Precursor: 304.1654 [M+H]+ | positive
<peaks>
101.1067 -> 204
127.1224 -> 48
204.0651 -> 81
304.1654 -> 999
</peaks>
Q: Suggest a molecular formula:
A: C16H21N3O3
Q: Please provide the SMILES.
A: COc1cccc(N2C(=O)CC(N3CCN(C)CC3)C2=O)c1
Q: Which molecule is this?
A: 1-(3-methoxyphenyl)-3-(4-methylpiperazin-1-yl)pyrrolidine-2,5-dione
Q: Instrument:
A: Orbitrap ID-X
Q: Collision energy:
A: NCE 20%
